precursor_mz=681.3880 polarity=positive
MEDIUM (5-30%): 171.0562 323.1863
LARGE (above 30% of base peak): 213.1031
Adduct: [2M+H]+
Formula: C19H24N4O2
Smiles: CC(C)n1ncc(C(=O)NCC2CCCC(=O)N2)c1-c1ccccc1
Instrument: Bruker timsTOF Pro 2
Collision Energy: 60 eV
Ccs: 259.1
